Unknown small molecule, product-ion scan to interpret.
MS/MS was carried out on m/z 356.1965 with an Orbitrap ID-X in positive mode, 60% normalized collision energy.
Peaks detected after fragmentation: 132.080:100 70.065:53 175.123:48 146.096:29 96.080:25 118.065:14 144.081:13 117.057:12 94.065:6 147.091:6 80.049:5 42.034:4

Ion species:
[M+H]+
Exact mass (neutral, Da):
355.1896
Formula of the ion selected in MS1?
C20H26N3O3+
Which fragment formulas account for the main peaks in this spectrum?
175.123 C11H15N2+, 146.096 C10H12N+, 144.081 C10H10N+, 132.080 C9H10N+, 118.065 C8H8N+, 117.057 C8H7N+, 96.080 C6H10N+, 70.065 C4H8N+
Loss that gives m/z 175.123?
C9H11NO3
Top-ranked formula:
C20H25N3O3
Calc. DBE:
10
Functional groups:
amide; methoxy; tertiary amine; benzene ring; pyridine; piperidine
Structure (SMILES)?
N(C(=O)CN1CCC(c2ccccn2)CC1)c1ccc(OC)c(OC)c1
